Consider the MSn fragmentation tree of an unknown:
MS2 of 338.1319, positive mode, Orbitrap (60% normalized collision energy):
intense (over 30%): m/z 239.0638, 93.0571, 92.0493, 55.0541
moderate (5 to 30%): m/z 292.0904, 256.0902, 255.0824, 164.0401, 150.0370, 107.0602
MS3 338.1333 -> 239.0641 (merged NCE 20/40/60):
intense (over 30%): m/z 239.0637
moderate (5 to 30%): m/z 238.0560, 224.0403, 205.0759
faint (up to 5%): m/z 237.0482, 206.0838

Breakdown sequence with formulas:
C19H20N3OS+ -(C5H9NO)-> C14H11N2S+
Adduct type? [M+H]+. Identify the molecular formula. C19H19N3OS. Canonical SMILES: Cc1cccc2sc(N(Cc3cccnc3)C(=O)C3CCC3)nc12.
